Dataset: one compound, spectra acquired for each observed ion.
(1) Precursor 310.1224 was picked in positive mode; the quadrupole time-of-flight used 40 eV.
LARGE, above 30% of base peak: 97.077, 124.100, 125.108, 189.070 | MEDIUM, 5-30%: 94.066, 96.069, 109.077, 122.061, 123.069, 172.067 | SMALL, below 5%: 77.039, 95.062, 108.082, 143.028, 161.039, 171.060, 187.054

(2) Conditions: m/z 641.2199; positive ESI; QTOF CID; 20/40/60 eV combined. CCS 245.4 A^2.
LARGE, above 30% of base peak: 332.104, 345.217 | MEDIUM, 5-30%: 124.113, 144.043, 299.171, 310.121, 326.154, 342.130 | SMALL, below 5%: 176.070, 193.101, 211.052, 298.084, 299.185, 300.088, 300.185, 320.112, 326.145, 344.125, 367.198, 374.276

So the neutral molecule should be 309.1151 from 310.1224 as [M+H]+; 309.1153 from 641.2199 as [2M+Na]+.
Molecular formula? C14H19N3O3S. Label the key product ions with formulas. from the [2M+Na]+ precursor, 332.104 C14H19N3NaO3S+. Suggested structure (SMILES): CCn1nc(C)c(S(=O)(=O)Nc2c(C)cccc2O)c1C.
